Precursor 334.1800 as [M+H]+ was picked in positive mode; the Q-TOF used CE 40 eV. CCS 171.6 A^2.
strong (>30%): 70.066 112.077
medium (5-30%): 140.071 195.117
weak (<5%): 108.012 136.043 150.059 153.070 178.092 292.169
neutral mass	333.1722
diagnostic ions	70.066 = pyrrolinium (proline/pyrrolidine immonium)
formula	C14H27N3O4S
smiles	CC(=O)N1CCCC1C(=O)NCCCN(C(C)C)S(C)(=O)=O
